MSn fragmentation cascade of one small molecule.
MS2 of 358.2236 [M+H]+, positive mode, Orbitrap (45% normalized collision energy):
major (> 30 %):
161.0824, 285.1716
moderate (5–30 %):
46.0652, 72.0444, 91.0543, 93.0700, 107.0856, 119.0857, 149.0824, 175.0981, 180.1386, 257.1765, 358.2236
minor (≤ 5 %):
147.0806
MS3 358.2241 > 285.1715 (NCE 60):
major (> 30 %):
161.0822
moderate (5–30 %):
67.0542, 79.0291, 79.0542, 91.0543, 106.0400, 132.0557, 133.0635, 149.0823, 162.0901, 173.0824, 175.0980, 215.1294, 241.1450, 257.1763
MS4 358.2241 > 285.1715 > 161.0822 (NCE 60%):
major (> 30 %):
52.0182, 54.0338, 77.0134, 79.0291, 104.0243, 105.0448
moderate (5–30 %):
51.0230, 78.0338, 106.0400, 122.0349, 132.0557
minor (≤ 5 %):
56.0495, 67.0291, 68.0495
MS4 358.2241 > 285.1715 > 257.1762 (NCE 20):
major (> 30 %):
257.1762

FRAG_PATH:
C19H28N5O2+ -(C3H7NO)-> C16H21N4O+ -(C8H12O)-> C8H9N4+
C19H28N5O2+ -(C3H7NO)-> C16H21N4O+ -(CO)-> C15H21N4+
Formula: C19H27N5O2
Smiles: CCc1nc(C#N)cc(N2CCC(C3CCC(C(=O)N(C)C)O3)CC2)n1
